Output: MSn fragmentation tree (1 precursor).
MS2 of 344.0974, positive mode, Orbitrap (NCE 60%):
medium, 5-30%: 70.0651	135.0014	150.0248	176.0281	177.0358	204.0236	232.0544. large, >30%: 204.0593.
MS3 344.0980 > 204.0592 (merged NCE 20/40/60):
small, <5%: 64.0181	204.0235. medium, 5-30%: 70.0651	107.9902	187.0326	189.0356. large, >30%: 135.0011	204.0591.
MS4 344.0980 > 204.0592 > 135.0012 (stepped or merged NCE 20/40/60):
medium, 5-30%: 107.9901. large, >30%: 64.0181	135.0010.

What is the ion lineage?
C16H15FN5OS+ -(C6H5FN2O)-> C10H10N3S+ -(C4H7N)-> C6H3N2S+
Q: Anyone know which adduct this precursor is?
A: [M+H]+
Q: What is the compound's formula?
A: C16H14FN5OS
Q: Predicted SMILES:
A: O=C(Nc1ccncc1F)C1CCCN1c1ncnc2sccc12
